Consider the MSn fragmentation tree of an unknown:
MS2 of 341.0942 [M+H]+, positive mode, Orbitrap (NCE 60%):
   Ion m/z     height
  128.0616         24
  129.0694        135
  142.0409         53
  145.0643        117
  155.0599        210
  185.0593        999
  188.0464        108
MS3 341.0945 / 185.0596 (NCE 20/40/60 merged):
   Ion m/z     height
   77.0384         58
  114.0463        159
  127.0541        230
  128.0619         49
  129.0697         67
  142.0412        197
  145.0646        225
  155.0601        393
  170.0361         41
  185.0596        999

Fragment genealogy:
C18H17N2O3S+, minus C6H8N2OS gives C12H9O2+
Q: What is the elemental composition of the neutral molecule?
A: C18H16N2O3S
Q: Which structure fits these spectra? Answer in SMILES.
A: CNC(=O)c1ccsc1NC(=O)c1cc2ccccc2cc1OC
